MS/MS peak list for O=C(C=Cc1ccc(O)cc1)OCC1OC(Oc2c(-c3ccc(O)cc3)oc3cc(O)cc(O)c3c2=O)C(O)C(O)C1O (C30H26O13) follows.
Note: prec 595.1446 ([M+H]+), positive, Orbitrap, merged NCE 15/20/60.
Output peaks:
81.033;4 [C5H5O+]
91.054;9 [C7H7+]
119.049;25 [C8H7O+]
147.044;100 [C9H7O2+]
165.055;10 [C9H9O3+]
287.055;20 [C15H11O6+]
291.087;11 [C15H15O6+]
309.097;18 [C15H17O7+]
